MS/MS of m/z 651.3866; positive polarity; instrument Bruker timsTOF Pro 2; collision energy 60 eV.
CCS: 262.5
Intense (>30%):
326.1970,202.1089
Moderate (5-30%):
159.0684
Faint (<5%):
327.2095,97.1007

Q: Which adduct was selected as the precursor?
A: [2M+H]+
Q: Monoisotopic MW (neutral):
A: 325.1903
Q: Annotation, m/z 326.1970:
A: C18H24N5O+
Q: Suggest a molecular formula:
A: C18H23N5O
Q: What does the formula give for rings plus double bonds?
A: 10
Q: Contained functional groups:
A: amide; pyridine
Q: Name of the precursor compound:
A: 2-cyclohexyl-1-[3-(pyridin-3-yl)-5H,6H,7H,8H-[1,2,4]triazolo[4,3-a]pyrazin-7-yl]ethan-1-one
Q: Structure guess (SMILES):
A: C1c2nnc(-c3cccnc3)n2CCN1C(=O)CC1CCCCC1
